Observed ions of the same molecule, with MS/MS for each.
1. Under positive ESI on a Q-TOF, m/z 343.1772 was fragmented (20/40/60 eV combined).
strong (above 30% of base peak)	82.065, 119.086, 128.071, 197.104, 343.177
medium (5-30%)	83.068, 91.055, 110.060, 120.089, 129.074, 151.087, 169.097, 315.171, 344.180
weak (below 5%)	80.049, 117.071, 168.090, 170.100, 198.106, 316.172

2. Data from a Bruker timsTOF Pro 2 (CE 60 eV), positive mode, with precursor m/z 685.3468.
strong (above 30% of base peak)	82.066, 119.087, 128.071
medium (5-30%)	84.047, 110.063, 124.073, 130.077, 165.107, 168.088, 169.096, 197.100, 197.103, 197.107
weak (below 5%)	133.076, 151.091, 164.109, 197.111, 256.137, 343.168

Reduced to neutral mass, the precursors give 342.1699 from 343.1772 as [M+H]+; 342.1698 from 685.3468 as [2M+H]+.
- Which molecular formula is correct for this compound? C18H22N4O3
- Major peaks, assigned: from the [M+H]+ precursor, 197.104 C8H13N4O2+; 128.071 C6H10NO2+; 119.086 C9H11+; 91.055 C7H7+; 82.065 C5H8N+
- Suggested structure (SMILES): CCc1cccc(CC(=O)NC2CC(C(=O)O)CC2n2ccnn2)c1
